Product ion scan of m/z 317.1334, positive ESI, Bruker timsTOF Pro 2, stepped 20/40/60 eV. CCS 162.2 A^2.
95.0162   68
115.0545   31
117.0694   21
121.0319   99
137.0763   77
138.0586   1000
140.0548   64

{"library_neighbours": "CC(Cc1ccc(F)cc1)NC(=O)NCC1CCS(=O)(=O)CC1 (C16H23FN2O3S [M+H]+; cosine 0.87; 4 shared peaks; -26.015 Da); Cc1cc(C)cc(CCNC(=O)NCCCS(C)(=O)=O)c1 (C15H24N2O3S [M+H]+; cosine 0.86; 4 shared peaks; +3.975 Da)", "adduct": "[M+H]+", "formula": "C14H21FN2O3S", "fragments": "138.0586 C4H12NO2S+; 137.0763 C9H10F+; 121.0319 C4H9O2S+; 115.0545 C9H7+; 95.0162 C2H7O2S+", "name": "1-[2-(4-fluoro-2-methylphenyl)ethyl]-3-(1-methanesulfonylpropan-2-yl)urea", "smiles": "Cc1cc(F)ccc1CCNC(=O)NC(C)CS(C)(=O)=O"}
